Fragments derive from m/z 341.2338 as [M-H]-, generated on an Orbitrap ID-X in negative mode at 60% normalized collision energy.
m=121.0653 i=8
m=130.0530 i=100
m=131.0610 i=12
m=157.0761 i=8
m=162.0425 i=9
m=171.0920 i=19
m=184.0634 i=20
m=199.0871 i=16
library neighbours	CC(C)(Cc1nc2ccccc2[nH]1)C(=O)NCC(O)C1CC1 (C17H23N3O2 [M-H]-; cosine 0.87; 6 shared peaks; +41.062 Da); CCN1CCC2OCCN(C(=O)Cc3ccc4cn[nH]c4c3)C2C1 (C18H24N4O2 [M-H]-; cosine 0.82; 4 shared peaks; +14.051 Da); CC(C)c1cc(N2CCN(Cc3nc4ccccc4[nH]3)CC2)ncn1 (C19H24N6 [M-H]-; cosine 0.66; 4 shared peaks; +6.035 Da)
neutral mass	342.2420
formula	C20H30N4O
smiles	CN(C)CC1CCN(C(=O)C(C)(C)Cc2nc3ccccc3[nH]2)CC1
